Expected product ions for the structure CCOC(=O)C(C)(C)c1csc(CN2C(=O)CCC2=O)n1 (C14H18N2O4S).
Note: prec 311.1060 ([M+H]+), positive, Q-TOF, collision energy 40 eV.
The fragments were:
[97.011,111] [98.019,270] [111.027,184](C6H7S+) [138.038,999](C7H8NS+) [237.070,797](C11H13N2O2S+)
